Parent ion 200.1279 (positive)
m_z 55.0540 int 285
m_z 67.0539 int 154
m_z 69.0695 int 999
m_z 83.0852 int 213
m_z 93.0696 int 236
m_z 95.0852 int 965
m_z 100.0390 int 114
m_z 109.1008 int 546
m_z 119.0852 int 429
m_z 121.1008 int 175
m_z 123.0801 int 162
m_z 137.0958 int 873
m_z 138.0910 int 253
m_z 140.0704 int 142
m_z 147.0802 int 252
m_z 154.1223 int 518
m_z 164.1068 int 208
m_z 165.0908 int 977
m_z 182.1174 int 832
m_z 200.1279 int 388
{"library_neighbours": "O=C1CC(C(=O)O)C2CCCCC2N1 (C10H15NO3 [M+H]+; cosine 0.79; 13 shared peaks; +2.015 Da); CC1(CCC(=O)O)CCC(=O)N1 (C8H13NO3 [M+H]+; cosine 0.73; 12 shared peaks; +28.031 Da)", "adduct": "[M+H]+", "neutral_mass": "199.1208", "formula": "C10H17NO3", "groups": "carboxylic acid; lactam", "smiles": "CC(C)CC1CC(C(=O)O)CC(=O)N1", "instrument": "Orbitrap ID-X", "collision_energy": "30% (normalized)"}
